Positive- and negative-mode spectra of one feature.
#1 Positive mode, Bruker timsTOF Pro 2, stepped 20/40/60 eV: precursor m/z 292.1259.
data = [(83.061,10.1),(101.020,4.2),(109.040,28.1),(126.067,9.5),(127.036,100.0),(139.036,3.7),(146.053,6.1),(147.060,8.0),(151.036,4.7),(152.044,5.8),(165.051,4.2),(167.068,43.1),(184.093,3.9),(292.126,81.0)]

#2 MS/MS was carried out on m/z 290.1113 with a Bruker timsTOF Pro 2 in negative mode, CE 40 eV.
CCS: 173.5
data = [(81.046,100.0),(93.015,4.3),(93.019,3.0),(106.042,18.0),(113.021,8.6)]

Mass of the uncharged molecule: 291.1186 from 292.1259 as [M+H]+, 291.1186 from 290.1113 as [M-H]-.
- So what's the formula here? C15H15F2N3O
- Assign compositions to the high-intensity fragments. from the [M+H]+ precursor, 167.068 C10H9F2+, 127.036 C7H5F2+, 126.067 C5H8N3O+, 109.040 C5H5N2O+, 83.061 C4H7N2+
- Assigned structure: Cc1[nH]ncc1C(=O)NC(c1cc(F)ccc1F)C1CC1
